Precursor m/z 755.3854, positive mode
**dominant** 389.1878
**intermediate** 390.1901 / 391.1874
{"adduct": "[2M+Na]+", "formula": "C19H30N2O3S", "instrument": "Bruker timsTOF Pro 2", "collision_energy": "60 eV", "ccs": "264.5"}
